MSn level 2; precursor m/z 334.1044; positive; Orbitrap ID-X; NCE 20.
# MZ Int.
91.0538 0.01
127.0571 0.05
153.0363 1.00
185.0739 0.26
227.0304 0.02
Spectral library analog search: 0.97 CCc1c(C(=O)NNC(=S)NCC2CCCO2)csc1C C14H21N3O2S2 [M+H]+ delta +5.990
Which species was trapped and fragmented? [M+H]+
Q: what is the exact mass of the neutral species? 333.0970
Empirical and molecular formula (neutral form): C16H19N3OS2
Annotate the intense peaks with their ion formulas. 185.0739 C8H13N2OS+, 153.0363 C8H9OS+, 127.0571 C7H11S+
Number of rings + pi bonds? 9
SMILES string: CCc1c(C(=O)NNC(=S)NCc2ccccc2)csc1C
